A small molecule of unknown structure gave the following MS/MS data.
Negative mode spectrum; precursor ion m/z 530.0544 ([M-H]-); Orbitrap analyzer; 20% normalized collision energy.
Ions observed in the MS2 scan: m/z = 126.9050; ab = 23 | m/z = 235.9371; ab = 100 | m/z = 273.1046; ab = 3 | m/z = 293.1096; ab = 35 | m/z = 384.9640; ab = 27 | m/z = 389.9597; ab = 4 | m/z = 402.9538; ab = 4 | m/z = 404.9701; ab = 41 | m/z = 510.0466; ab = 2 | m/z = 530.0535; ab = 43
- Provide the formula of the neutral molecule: C21H21F3IN3O2
- Can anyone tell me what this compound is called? Cobimetinib
- Write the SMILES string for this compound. c1(I)ccc(Nc2c(C(=O)N3CC(O)(C4CCCCN4)C3)ccc(F)c2F)c(F)c1
